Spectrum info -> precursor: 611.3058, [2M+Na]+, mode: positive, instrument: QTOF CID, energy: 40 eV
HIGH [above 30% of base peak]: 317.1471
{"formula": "C15H22N2O4", "fragments": "317.1471 C15H22N2NaO4+"}
